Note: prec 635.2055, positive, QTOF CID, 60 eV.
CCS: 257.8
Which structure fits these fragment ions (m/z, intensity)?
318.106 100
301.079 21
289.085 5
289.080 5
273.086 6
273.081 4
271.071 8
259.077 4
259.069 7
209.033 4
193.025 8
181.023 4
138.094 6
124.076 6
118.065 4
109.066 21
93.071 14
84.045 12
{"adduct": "[2M+H]+", "neutral_mass": "317.0987", "formula": "C13H14F3N3O3", "rdbe": "7", "smiles": "O=C1CCC2CN(C(=O)c3coc(C(F)(F)F)n3)CCC2N1"}
